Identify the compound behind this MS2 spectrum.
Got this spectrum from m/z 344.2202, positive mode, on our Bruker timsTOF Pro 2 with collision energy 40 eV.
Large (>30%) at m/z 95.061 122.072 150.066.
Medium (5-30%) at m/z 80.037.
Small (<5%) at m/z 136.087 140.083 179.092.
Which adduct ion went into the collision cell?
[M+H]+
What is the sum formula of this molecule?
C17H25N7O
Which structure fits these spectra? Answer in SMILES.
CC(C)n1cnnc1C1CCCN(C(=O)c2cnc(N(C)C)cn2)C1
